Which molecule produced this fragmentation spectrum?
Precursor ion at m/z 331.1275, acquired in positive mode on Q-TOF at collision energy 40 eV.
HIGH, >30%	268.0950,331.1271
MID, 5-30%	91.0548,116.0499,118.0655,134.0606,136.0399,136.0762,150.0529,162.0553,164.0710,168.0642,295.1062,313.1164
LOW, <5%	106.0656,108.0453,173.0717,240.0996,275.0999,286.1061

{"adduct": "[M+H]+", "formula": "C15H17F3N2O3", "smiles": "c1(C(=O)N2CCC(O)(C(F)(F)F)CC2)cc(C2CC2)[nH]c(=O)c1"}
